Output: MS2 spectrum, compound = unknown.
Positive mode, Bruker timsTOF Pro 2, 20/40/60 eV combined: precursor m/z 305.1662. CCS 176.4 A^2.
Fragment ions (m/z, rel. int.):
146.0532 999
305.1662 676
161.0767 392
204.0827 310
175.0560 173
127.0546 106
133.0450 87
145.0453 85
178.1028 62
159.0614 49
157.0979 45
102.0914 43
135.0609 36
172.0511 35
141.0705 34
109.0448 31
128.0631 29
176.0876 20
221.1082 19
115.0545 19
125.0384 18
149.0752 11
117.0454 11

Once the [M+H]+ adduct is accounted for, M = 305.1662 - 1.0073 = 304.1589 Da.
Formula: C17H21FN2O2, +0.7 ppm, RDBE 8 (one of 23 candidates at 10 ppm).
Fragment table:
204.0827 C12H11FNO+, loss of C5H11NO
175.0560 C11H8FO+, loss of C6H14N2O
161.0767 C11H10F+, loss of C6H12N2O2
146.0532 C10H7F+, loss of C7H15N2O2
127.0546 C10H7+, loss of C7H15FN2O2
Fragment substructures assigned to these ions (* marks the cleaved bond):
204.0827 *C(=O)N1CC=C(c2ccc(F)cc2)CC1
161.0767 *CC=C(CC*)c1ccc(F)cc1
Everything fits C1COC(CNC(=O)N2CC=C(c3ccc(F)cc3)CC2)C1, a C17H21FN2O2 molecule.
